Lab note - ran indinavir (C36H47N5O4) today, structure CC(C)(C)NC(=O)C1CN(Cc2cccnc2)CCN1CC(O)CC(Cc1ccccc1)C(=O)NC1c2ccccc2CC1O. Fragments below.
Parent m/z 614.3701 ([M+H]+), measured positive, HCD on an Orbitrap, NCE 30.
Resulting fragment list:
97.076  8 = C5H9N2+; 133.065  10 = C9H9O+; 174.103  21 = C10H12N3+; 176.118  13 = C10H14N3+; 180.113  20 = C9H14N3O+; 188.107  100 = C12H14NO+; 206.118  16 = C12H16NO2+; 272.152  21; 277.203  62 = C15H25N4O+; 315.218  15 = C18H27N4O+; 320.165  17 = C21H22NO2+; 338.175  12 = C21H24NO3+; 364.202  40 = C22H26N3O2+; 421.236  89; 465.285  23 = C27H37N4O3+; 513.287  7 = C31H37N4O3+
